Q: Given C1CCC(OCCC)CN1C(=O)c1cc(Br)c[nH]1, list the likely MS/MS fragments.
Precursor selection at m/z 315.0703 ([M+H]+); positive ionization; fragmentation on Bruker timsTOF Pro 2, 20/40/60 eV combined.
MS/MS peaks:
mz = [84.081, 144.139, 315.070, 255.013, 170.118, 128.071, 171.940];
intensity = [100, 46, 7, 5, 5, 5, 3];
